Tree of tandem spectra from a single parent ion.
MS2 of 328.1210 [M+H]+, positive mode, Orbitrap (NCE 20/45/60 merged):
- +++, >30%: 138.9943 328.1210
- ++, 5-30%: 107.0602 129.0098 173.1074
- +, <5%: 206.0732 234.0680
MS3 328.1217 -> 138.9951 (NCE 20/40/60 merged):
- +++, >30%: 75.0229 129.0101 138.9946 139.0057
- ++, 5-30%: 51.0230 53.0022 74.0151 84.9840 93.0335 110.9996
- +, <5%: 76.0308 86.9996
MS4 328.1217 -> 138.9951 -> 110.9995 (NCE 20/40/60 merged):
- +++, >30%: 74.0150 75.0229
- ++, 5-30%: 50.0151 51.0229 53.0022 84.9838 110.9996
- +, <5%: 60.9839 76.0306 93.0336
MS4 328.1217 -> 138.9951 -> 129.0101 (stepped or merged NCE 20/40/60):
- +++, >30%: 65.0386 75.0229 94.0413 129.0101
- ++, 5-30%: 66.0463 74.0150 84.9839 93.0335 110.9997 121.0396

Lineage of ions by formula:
C18H19ClN3O+ -(C11H15N3)-> C7H4ClO+ -(CO)-> C6H4Cl+
FORMULA	C18H18ClN3O
SMILES	C12CCN(C(=O)c3cccc(Cl)c3)C1CN(c1ccccn1)C2
